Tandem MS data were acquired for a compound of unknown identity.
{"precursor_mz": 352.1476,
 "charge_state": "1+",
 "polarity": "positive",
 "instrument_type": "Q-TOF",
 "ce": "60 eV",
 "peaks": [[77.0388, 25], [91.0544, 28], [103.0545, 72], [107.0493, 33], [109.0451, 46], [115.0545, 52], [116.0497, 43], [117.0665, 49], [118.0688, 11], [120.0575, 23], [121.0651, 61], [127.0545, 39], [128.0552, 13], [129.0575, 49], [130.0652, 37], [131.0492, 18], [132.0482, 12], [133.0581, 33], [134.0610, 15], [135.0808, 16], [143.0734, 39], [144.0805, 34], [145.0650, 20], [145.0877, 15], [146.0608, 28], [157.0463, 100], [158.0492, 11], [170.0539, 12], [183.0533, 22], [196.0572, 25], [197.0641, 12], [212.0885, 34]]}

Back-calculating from [M+H]+, 352.1476 - 1.0073 yields a neutral mass of 351.1403 Da.
Candidate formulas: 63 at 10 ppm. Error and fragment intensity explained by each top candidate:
C10H19F2N9OS +0.5 ppm, 96%
C17H19F2N3O3 +2.5 ppm, 98%
C17H22FN3O2S -3.9 ppm, 94%
C11H20F2N7O2P +5.4 ppm, 99%
Tied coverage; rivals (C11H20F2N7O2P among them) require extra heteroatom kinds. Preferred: C17H19F2N3O3, +2.5 ppm, RDBE 9.
Diagnostic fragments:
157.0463 C8H7F2O+, loss of C9H13N3O2
129.0575 C9H7N+, loss of C8H13F2N2O3
121.0651 C8H9O+, loss of C9H11F2N3O2
115.0545 C9H7+, loss of C8H13F2N3O3
103.0545 C8H7+, loss of C9H13F2N3O3
Identified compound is 4-[(3-cyclopropyl-1,2,4-oxadiazol-5-yl)methyl]-2-[3-(difluoromethoxy)phenyl]morpholine; C17H19F2N3O3; FC(F)Oc1cccc(C2CN(Cc3nc(C4CC4)no3)CCO2)c1
